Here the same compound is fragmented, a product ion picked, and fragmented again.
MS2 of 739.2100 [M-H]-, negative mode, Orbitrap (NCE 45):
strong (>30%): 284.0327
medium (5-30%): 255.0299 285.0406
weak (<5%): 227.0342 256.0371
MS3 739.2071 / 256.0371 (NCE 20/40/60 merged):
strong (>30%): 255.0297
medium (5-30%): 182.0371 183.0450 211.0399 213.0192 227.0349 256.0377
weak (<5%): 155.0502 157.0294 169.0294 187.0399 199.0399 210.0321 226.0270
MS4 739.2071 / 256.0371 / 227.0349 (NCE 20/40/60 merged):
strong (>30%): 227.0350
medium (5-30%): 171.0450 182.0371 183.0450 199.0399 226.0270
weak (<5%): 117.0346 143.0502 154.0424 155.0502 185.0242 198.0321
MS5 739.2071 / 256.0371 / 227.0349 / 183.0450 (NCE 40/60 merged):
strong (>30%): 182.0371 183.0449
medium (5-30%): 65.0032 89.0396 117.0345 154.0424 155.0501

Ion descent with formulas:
C33H39O19-, minus C19H31O14 gives C14H8O5-, minus CHO gives C13H7O4-, minus CO2 gives C12H7O2-
- Elemental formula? C33H40O19
- What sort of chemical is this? Flavonoid glycosides
- Assigned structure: CC1OC(OCC2OC(Oc3c(-c4ccc(O)cc4)oc4cc(O)cc(O)c4c3=O)C(OC3OC(C)C(O)C(O)C3O)C(O)C2O)C(O)C(O)C1O
- Exam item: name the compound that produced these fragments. Clitorin
- Reported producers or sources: Lysimachia nummularia, Lysimachia fortunei and 12 more
